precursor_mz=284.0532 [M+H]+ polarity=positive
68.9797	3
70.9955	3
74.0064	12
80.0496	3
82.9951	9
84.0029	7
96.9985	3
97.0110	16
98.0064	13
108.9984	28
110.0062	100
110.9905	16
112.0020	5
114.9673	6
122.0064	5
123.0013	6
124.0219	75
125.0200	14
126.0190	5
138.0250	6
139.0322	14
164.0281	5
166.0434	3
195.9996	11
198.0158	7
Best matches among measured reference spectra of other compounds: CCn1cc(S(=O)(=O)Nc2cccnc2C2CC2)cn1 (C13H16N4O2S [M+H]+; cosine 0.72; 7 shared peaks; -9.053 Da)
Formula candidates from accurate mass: C8H14FN3O3S2 (-0.5 ppm), C16H10FNOS (-2.8 ppm), C11H13N3O2S2 (+3.6 ppm), C9H10N5O4P (-3.9 ppm), C10H9N3O7 (+6.6 ppm); 45 CHNOPSFCl formulas within 10 ppm
Write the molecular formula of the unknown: C11H13N3O2S2
Q: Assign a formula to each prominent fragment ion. 195.9996 C7H6N3S2+; 84.0029 C4H4S+; 82.9951 C4H3S+
Connectivity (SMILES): c1(-c2cccs2)nnc(SC(C)C(=O)OC)n1C
Instrument: Bruker timsTOF Pro 2
CE: 60 eV
CCS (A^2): 159.0
